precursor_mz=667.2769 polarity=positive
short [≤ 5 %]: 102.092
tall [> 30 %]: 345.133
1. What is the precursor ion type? [2M+Na]+
2. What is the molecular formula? C18H18N4O2
3. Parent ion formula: C36H36N8NaO4+
4. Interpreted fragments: 345.133 C18H18N4NaO2+
5. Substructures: amide; alcohol; benzene ring
6. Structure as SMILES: O=C(NC(CCO)c1ccccc1)c1ncn(-c2ccccc2)n1
7. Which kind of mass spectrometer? Bruker timsTOF Pro 2
8. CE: 40 eV
9. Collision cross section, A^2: 271.3
